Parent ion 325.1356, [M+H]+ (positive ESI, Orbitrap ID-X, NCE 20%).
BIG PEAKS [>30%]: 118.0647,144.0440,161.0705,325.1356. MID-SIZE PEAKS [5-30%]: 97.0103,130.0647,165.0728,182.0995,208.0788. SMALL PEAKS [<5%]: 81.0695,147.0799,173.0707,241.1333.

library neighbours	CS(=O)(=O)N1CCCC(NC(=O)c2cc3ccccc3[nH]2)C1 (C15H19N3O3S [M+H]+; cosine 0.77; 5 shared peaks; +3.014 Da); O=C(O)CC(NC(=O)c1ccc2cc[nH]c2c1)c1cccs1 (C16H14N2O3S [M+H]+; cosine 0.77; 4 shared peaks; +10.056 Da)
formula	C19H20N2OS
fragments	241.1333 C15H17N2O+; 208.0788 C11H14NOS+; 182.0995 C10H16NS+; 165.0728 C10H13S+; 161.0705 C9H9N2O+; 144.0440 C9H6NO+; 118.0647 C8H8N+; 97.0103 C5H5S+
rdbe	11
smiles	O=C(NCC1(c2ccsc2)CCCC1)c1cc2ccccc2[nH]1
